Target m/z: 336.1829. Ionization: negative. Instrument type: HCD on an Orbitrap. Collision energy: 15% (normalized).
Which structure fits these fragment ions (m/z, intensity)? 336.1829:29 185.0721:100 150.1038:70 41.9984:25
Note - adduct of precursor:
[M-H]-
Possible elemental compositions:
C11H24F5N5O (+0.2 ppm), C19H23N5O (-0.2 ppm), C15H28FNO6 (+0.3 ppm), C18H27NO5 (+3.7 ppm); 11 CHNOPSFCl formulas within 5 ppm
Write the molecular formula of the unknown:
C19H23N5O
Structure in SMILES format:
O=C(NCCc1c[nH]c2ccccc12)N1CCCCC1c1ncc[nH]1
Best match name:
2-(1H-imidazol-2-yl)-N-[2-(1H-indol-3-yl)ethyl]piperidine-1-carboxamide
